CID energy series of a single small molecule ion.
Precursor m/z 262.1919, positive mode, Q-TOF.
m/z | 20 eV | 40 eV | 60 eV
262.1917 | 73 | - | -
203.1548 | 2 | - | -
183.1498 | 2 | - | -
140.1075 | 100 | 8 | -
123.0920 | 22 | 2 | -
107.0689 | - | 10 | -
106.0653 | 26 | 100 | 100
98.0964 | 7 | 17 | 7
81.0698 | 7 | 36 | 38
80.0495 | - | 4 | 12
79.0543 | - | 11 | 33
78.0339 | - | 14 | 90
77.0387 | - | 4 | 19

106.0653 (C7H8N+) becomes the base peak at high energy, while 140.1075 (C8H14NO+) holds that role at low energy.
1. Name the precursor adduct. [M+H]+
2. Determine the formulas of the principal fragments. 140.1075 C8H14NO+, 123.0920 C7H11N2+, 106.0653 C7H8N+, 98.0964 C6H12N+, 81.0698 C6H9+, 80.0495 C5H6N+, 79.0543 C6H7+, 78.0339 C5H4N+
3. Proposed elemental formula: C15H23N3O
4. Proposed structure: CC(=O)NC1CCC(NC(C)c2ccccn2)CC1
